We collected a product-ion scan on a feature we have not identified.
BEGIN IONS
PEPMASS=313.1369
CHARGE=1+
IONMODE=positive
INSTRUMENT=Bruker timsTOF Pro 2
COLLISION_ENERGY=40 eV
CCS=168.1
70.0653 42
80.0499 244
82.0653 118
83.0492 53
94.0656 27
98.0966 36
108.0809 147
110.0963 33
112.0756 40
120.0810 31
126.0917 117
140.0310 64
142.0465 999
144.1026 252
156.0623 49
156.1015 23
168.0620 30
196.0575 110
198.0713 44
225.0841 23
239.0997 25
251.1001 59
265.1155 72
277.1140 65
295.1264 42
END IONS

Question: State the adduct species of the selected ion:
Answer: [M+H]+
Question: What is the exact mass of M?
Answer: 312.1285
Question: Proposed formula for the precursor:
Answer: C15H19F2N2O3+
Question: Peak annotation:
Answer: 144.1026 C7H14NO2+, 142.0465 C7H6F2N+, 80.0499 C5H6N+
Question: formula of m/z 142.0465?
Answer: C7H6F2N+
Question: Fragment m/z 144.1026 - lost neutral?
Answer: C8H5F2NO
Question: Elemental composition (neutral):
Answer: C15H18F2N2O3
Question: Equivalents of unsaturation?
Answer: 7
Question: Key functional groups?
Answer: lactam, alcohol, tertiary amine, benzene ring, pyrrolidine, aryl fluoride
Question: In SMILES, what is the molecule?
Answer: c1(N2CCC(N3CC(O)CC3CO)C2=O)c(F)cccc1F
